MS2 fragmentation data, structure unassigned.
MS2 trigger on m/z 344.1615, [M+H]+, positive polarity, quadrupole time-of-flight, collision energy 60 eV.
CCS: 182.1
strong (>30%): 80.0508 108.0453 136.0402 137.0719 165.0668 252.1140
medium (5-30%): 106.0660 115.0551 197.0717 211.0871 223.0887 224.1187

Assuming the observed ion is [M+H]+, M is 344.1615 - 1.0073 = 343.1542 Da.
The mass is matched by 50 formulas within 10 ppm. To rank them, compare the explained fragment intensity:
C18H21N3O4 +3.0 ppm, 100%
C12H22N7O3P +6.0 ppm, 100%
C11H18FN9O3 +7.5 ppm, 100%
C18H22ClN5 -6.3 ppm, 92%
C11H21N9O2S +1.0 ppm, 87%
Result: C18H21N3O4 (+3.0 ppm, RDBE 10). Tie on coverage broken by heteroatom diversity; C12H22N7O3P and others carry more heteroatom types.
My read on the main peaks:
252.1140 C15H14N3O+, loss of C3H8O3
165.0668 C8H9N2O2+, loss of C10H13NO2
137.0719 C7H9N2O+, loss of C11H13NO3
136.0402 C7H6NO2+, loss of C11H16N2O2
108.0453 C6H6NO+, loss of C12H16N2O3
So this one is 2-methyl-3-[4-(2,5,6-trimethyl-3-oxo-2,3-dihydropyridazine-4-amido)phenyl]propanoic acid, C18H21N3O4, with SMILES Cc1nn(C)c(=O)c(C(=O)Nc2ccc(CC(C)C(=O)O)cc2)c1C.
Similar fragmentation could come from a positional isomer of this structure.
